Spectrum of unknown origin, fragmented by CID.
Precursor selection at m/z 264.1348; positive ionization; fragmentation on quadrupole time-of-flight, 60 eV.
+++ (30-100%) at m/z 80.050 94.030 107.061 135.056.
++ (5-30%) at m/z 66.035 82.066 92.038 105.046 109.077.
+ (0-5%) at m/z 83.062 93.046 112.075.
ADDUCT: [M+H]+
FORMULA: C13H17N3O3
SMILES: OC(=O)C1CCC(NC(=O)c2cnc(C)nc2C)C1
